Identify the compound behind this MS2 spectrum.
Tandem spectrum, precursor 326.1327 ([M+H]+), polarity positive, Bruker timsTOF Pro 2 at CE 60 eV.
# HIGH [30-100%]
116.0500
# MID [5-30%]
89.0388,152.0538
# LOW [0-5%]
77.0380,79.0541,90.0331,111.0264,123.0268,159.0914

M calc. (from [M+H]+): 326.1327 - 1.0073 = 325.1254 Da
formula_candidates=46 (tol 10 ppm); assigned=C18H19N3OS; error=+1.7 ppm; rdbe=11
Explaining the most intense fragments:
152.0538 C8H10NS+, loss of C10H10N2O
123.0268 C7H7S+, loss of C11H13N3O
116.0500 C8H6N+, loss of C10H14N2OS
89.0388 C7H5+, loss of C11H15N3OS
The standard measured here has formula C18H19N3OS and structure C(=O)(CN1CCc2sccc2C1)N(C)Cc1cccc(C#N)c1.
